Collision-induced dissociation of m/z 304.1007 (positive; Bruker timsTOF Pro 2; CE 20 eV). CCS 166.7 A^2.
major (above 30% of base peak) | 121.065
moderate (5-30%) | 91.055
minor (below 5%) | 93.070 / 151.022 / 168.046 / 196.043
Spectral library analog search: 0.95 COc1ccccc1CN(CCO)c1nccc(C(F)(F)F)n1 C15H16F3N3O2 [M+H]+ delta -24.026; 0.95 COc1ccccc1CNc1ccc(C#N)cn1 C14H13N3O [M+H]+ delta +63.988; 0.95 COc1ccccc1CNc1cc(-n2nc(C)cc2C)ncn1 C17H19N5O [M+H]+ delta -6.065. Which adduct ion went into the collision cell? [M+H]+. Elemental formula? C16H17NO3S. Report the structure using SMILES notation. COc1ccccc1CNC(=O)CSc1ccc(O)cc1. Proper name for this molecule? 2-[(4-hydroxyphenyl)sulfanyl]-N-[(2-methoxyphenyl)methyl]acetamide.
